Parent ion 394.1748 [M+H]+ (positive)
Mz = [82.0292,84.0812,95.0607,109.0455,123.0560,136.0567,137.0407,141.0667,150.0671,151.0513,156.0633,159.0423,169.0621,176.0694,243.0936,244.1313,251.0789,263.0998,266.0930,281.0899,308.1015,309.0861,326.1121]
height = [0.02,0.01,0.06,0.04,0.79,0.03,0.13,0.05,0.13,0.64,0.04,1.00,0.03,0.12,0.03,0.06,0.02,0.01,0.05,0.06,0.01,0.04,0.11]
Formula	C20H22F3N3O2
Smiles	Cc1nc(C(=O)N(Cc2ccccc2C(F)(F)F)C2CCCC2)c(=O)[nH]c1C
Instrument	Bruker timsTOF Pro 2
Collision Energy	40 eV
Ccs	186.0
